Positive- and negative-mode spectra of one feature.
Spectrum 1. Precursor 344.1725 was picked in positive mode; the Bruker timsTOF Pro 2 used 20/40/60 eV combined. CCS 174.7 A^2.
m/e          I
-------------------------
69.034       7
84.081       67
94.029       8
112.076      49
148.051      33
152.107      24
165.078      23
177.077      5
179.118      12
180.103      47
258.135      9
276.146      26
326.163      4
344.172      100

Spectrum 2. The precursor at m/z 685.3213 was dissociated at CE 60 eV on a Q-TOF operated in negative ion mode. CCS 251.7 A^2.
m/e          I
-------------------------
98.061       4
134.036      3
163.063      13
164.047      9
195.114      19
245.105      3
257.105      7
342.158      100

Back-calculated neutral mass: 343.1652 from 344.1725 as [M+H]+, 343.1643 from 685.3213 as [2M-H]-.
Question: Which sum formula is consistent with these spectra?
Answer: C17H21N5O3
Question: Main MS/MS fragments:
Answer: from the [M+H]+ precursor, 276.146 C13H18N5O2+; 180.103 C10H14NO2+; 148.051 C7H6N3O+; 112.076 C6H10NO+; 84.081 C5H10N+
Question: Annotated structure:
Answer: O=C(NCc1nc(-c2ccco2)n[nH]1)C1CCCN(C(=O)C2CC2)C1
Question: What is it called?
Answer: 1-cyclopropanecarbonyl-N-{[3-(furan-2-yl)-1H-1,2,4-triazol-5-yl]methyl}piperidine-3-carboxamide
